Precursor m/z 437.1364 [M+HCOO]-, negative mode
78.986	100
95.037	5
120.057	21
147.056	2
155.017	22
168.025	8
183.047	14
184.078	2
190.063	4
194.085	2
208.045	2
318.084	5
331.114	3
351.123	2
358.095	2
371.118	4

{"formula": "C17H23F3N2O3S", "groups": "amide, sulfone, tertiary amine, benzene ring, piperidine, trifluoromethyl", "smiles": "CCc1ccc(C(=O)NC2CCCN(CC(F)(F)F)C2)cc1S(C)(=O)=O", "name": "4-ethyl-3-methanesulfonyl-N-[1-(2,2,2-trifluoroethyl)piperidin-3-yl]benzamide", "instrument": "Bruker timsTOF Pro 2", "collision_energy": "60 eV", "ccs": "201.3"}
